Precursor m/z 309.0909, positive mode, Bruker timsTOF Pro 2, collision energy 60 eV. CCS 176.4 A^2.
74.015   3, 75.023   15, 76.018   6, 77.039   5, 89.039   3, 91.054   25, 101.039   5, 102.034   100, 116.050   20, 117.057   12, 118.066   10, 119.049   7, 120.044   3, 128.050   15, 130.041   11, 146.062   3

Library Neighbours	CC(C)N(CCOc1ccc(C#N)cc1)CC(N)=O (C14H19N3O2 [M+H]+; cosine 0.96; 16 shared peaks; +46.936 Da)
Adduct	[M+H]+
Neutral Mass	308.0831
Formula	C14H16N2O4S
Fragments	130.041 C9H6O+; 128.050 C9H6N+; 118.066 C8H8N+; 117.057 C8H7N+; 116.050 C8H6N+; 102.034 C7H4N+; 91.054 C7H7+; 75.023 C6H3+
Diagnostic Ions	77.039 = phenyl
Groups	amide, sulfone, nitrile, benzene ring
Smiles	CC(Oc1ccc(C#N)cc1)C(=O)N1CCS(=O)(=O)CC1
